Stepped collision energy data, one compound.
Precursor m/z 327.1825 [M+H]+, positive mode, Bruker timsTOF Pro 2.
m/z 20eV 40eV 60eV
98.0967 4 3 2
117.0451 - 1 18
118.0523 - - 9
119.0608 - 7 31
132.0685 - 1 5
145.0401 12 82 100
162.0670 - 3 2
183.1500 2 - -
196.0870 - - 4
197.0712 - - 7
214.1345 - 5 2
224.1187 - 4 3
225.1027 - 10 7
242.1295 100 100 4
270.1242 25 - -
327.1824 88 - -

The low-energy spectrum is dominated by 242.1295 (C14H16N3O+), the high-energy spectrum by 145.0401 (C8H5N2O+).
fragments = 270.1242 C15H16N3O2+; 242.1295 C14H16N3O+; 225.1027 C14H13N2O+; 145.0401 C8H5N2O+; 119.0608 C7H7N2+; 117.0451 C7H5N2+
formula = C18H22N4O2
smiles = C=CCNC(=O)C1(NC(=O)c2c[nH]c3ncccc23)CCCCC1
